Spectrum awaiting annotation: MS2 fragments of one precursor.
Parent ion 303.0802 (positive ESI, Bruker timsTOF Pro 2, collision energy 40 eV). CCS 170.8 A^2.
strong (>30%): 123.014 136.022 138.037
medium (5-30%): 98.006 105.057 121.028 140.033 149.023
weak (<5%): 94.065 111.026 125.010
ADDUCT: [M+H]+
FORMULA: C15H14N2O3S
SMILES: OC(=O)c1cccc(C(=O)NC(c2nccs2)C2CC2)c1
